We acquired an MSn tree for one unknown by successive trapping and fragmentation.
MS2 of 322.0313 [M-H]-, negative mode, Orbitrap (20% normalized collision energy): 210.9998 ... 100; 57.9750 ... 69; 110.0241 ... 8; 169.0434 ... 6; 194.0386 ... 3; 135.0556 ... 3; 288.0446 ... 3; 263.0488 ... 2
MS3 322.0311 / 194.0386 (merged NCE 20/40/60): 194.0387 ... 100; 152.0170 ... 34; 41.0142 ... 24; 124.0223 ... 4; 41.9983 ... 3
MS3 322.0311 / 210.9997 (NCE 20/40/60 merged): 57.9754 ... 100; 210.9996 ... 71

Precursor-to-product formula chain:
C13H12N3O3S2-, minus C5H5NO2 gives C8H7N2OS2-
{"formula": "C13H13N3O3S2", "smiles": "Cc1sc(NC(=S)NC(=O)c2ccco2)c(C(N)=O)c1C"}
